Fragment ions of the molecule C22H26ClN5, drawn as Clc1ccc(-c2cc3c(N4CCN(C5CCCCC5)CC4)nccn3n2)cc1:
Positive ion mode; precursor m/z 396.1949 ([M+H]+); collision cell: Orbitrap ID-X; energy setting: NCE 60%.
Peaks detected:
271.0745 100 C14H12ClN4+
297.0903 16 C16H14ClN4+
134.0713 13
55.0542 11 C4H7+
70.0651 8 C4H8N+
83.0855 4 C6H11+
44.0495 2 C2H6N+
245.0589 2 C12H10ClN4+
